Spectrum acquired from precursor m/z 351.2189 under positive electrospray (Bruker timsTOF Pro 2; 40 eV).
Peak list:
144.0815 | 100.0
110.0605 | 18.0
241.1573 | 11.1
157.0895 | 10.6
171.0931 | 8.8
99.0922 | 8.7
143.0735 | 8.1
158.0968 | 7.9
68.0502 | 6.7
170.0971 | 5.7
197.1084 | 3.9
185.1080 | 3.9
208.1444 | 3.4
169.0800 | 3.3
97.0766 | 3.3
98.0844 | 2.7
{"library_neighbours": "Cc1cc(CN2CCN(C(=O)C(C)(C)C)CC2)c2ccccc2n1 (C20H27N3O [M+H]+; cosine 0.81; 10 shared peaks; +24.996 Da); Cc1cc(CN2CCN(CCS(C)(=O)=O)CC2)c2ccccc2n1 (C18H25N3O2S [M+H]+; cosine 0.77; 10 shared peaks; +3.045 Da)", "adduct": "[M+H]+", "formula": "C21H26N4O", "smiles": "Cc1cc(CN2CCN(Cc3c(C)noc3C)CC2)c2ccccc2n1"}
